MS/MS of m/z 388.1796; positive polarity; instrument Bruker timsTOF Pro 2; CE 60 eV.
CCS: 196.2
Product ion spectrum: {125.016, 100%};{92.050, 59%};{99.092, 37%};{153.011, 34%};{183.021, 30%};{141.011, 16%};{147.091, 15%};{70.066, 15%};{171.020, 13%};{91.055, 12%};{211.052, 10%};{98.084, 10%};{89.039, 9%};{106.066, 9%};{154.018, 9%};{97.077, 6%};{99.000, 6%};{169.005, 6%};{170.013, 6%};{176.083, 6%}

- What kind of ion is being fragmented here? [M+H]+
- Mass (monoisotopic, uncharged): 387.1714
- Neutral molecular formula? C21H26ClN3O2
- Are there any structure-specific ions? 125.016 = chlorobenzyl; 91.055 = benzyl/tropylium
- Any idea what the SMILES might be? Clc1cc(CCN2CCN(Cc3cccnc3)CC2)cc2c1OCCCO2
